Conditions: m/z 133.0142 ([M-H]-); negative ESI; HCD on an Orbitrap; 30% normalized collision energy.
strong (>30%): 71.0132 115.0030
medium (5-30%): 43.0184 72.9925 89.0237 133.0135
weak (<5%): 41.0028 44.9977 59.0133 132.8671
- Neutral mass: 134.0215
- Which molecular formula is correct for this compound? C4H6O5
- Give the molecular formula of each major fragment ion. 115.0030 C4H3O4-; 89.0237 C3H5O3-; 72.9925 C2HO3-; 71.0132 C3H3O2-; 59.0133 C2H3O2-; 43.0184 C2H3O-; 41.0028 C2HO-
- So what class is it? Hydroxy acids and derivatives / Beta hydroxy acids and derivatives
- What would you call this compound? malic acid
- Putative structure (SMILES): C(O)(CC(=O)O)C(=O)O
- Occurs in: Vaccinium macrocarpon, Caenorhabditis elegans and others
